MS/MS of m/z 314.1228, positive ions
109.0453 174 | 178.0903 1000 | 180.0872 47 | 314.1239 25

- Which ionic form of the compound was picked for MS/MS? [M+H]+
- Neutral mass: 313.1148
- Possible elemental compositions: C9H20ClN5O5 (+0.7 ppm), C10H24ClN5S2 (-2.1 ppm), C15H20FNO3S (+2.3 ppm); 38 CHNOPSFCl formulas within 10 ppm
- Assigned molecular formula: C15H20FNO3S
- Formula, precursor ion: C15H21FNO3S+
- Note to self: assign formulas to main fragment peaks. 178.0903 C7H16NO2S+; 109.0453 C7H6F+
- Any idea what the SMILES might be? CC(CS(C)(=O)=O)N(C(=O)Cc1cccc(F)c1)C1CC1
- Which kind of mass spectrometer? Bruker timsTOF Pro 2
- Which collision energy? 20 eV
- CCS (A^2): 166.4
